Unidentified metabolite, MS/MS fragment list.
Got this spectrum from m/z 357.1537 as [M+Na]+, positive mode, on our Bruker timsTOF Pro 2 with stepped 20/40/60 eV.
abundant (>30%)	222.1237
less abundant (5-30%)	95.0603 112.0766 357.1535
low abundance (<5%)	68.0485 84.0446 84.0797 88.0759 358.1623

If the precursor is [M+Na]+, then M = 357.1537 - 22.9892 = 334.1645 Da.
34 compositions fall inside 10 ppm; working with C16H22N4O4 (+1.1 ppm; RDBE 8).
Proposed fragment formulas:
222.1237 C11H16N3O2+, loss of C5H6NNaO2
112.0766 C6H10NO+, loss of C10H12N3NaO3
95.0603 C5H7N2+, loss of C11H15N2NaO4
Structure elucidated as COCc1cc(CN2CC(C)OC(c3nc(C4CC4)no3)C2)no1; its formula is C16H22N4O4.
